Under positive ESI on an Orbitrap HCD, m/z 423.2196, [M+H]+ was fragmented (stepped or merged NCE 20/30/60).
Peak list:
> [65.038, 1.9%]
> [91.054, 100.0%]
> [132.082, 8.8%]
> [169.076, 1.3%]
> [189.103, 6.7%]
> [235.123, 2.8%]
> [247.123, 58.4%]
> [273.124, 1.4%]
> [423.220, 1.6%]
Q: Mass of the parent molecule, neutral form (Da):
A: 422.2118
Q: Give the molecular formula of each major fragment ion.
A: 247.123 C17H15N2+; 189.103 C8H14FN2O2+; 132.082 C6H11FNO+; 91.054 C7H7+
Q: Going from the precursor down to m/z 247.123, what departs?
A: C7H13FN2O2
Q: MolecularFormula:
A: C24H27FN4O2
Q: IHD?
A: 13
Q: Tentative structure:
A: C(c1ccccc1)n1cc(CNC(=O)CN2CCC(F)(CO)C2)c(-c2ccccc2)n1
